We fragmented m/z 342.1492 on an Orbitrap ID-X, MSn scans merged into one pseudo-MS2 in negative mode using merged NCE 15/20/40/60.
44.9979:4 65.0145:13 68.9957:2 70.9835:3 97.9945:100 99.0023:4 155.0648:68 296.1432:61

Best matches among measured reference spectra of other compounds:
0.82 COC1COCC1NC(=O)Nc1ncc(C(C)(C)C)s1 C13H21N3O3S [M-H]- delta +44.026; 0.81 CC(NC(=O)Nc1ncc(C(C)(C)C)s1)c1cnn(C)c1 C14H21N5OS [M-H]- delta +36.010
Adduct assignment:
[M+HCOO]-
Possible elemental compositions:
C14H23N3O2S (-0.3 ppm), C12H17F2N7 (-1.2 ppm), C12H25FNO4P (+1.6 ppm), C14H20F5N (-2.0 ppm), C16H24ClNO2 (+4.8 ppm); 10 CHNOPSFCl formulas within 5 ppm
What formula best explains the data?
C14H23N3O2S
Key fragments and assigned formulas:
296.1432 C14H22N3O2S-, 155.0648 C7H11N2S-, 99.0023 C3H3N2S-, 97.9945 C3H2N2S-, 65.0145 C3HN2-
Structure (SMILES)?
CC(C)(C)c1cnc(NC(=O)NC2CC(O)C2(C)C)s1
